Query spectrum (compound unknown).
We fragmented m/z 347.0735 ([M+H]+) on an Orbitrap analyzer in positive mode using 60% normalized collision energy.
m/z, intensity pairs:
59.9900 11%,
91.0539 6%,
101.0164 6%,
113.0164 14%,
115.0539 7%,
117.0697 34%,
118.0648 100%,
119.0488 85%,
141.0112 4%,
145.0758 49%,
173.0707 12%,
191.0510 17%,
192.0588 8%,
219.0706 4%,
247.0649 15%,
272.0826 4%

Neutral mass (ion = [M+H]+): 347.0735 - 1.0073 = 346.0662 Da.
We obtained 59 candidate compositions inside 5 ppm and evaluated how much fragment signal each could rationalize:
C11H12F2N6O3S +0.7 ppm, 100%
C16H15ClN4OS +2.1 ppm, 100%
C14H14N6OS2 -2.4 ppm, 100%
C8H13F3N6O4S -2.6 ppm, 100%
Result: C14H14N6OS2 (-2.4 ppm, RDBE 11). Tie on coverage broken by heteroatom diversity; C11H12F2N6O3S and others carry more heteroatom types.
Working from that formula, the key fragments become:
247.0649 C11H11N4OS+, loss of C3H4N2S
192.0588 C9H10N3S+, loss of C5H5N3OS
191.0510 C9H9N3S+, loss of C5H6N3OS
113.0164 C4H5N2S+, loss of C10H10N4OS
59.9900 CH2NS+, loss of C13H13N5OS
Fragment-to-structure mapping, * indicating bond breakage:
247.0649 *C(=O)CSc1nnc(-c2ccc(C)cc2)n1N
192.0588 *Sc1nnc(-c2ccc(C)cc2)n1*
191.0510 *Sc1nnc(-c2ccc(C)cc2)n1*
Structure: n1nc(SCC(=O)Nc2nccs2)n(N)c1-c1ccc(C)cc1 (C14H14N6OS2).
